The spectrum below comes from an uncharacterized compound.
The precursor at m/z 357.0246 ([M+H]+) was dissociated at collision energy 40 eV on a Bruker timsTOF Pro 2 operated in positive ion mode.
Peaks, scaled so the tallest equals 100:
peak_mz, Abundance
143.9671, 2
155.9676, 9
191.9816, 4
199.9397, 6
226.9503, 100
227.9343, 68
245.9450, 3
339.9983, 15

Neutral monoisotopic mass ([M+H]+): 357.0246 - 1.0073 = 356.0173 Da
Of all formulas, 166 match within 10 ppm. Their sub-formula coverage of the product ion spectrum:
C9H10ClFN4O8 +0.6 ppm, 100%
C13H13ClN4O2S2 +1.3 ppm, 100%
C9H14FN4O4PS2 -1.4 ppm, 100%
C12H13N4O3PS2 +1.8 ppm, 100%
C13H13ClN4O2S2 or C9H10ClFN4O8? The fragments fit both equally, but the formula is C13H13ClN4O2S2 (+1.3 ppm, RDBE 9).
Going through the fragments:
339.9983 C13H11ClN3O2S2+, loss of ammonia (H3N)
227.9343 C8H3ClNOS2+, loss of C5H11N3O
226.9503 C8H4ClN2S2+, loss of C5H10N2O2
199.9397 C7H3ClNS2+, loss of C6H11N3O2
191.9816 C8H4N2S2+, loss of C5H10ClN2O2
Cleaved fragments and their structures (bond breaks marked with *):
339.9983 *C(=O)N1CCC(NC(=O)c2csc(-c3ccc(Cl)s3)n2)C1
227.9343 *C(=O)c1csc(-c2ccc(Cl)s2)n1
199.9397 *c1csc(-c2ccc(Cl)s2)n1
Candidate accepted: Clc1ccc(-c2nc(C(=O)NC3CCN(C(N)=O)C3)cs2)s1, C13H13ClN4O2S2.
